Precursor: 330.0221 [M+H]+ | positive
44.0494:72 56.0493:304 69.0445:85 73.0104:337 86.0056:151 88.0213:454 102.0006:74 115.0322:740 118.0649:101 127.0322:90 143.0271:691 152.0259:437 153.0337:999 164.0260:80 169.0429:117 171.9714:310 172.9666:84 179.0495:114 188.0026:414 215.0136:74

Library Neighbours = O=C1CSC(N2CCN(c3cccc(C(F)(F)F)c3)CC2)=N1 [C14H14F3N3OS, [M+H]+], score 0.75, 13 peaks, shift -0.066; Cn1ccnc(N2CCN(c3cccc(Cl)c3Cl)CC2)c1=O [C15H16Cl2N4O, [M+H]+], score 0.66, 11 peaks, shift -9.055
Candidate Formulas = C11H9ClFN5O2S (-0.4 ppm), C12H13ClN3O2PS (-1.9 ppm), C13H13Cl2N3OS (-2.5 ppm), C9H16NO6PS2 (-2.6 ppm), C14H7F4NO2S (+4.4 ppm); 45 CHNOPSFCl formulas within 5 ppm
Formula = C13H13Cl2N3OS
Fragments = 152.0259 C8H7ClN+; 143.0271 C5H7N2OS+; 115.0322 C4H7N2S+
Smiles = O=C1CSC(N2CCN(c3ccc(Cl)c(Cl)c3)CC2)=N1
Instrument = Orbitrap ID-X
Collision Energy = 60% (normalized)
